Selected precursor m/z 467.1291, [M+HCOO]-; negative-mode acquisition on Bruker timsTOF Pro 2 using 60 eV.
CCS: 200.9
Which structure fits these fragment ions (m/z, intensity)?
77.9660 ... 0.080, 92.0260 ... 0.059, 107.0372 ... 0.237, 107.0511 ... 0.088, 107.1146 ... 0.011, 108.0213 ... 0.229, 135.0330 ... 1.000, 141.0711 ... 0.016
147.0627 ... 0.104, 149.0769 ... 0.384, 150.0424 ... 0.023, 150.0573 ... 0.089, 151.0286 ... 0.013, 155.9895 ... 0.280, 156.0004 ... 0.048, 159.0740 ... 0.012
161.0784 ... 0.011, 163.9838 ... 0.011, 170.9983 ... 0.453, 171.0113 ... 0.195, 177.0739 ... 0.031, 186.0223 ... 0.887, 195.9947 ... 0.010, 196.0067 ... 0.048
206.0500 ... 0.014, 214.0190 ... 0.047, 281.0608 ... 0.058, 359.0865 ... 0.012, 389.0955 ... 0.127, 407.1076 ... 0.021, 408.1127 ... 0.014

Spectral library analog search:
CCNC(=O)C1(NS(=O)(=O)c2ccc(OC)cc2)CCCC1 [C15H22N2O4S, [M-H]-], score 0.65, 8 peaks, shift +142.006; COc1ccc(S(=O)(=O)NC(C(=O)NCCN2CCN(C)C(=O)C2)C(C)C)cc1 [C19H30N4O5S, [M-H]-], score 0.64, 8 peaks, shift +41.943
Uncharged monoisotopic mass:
422.1312
Which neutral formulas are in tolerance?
C22H20FN4O2P (+0.3 ppm), C20H23FN2O5S (-0.6 ppm), C14H28ClFN2O7S (+4.5 ppm), C11H26Cl2FN8O2P (+7.5 ppm), C19H18N8O2S (+8.4 ppm); 226 CHNOPSFCl formulas within 10 ppm
What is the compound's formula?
C20H23FN2O5S
Which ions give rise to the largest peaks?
186.0223 C7H8NO3S-; 149.0769 C10H10F-; 135.0330 C7H5NO2-
Which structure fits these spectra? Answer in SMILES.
c1(F)ccc(CC2(CO)CCN(S(=O)(=O)c3ccc(OC)c(C(N)=O)c3)C2)cc1
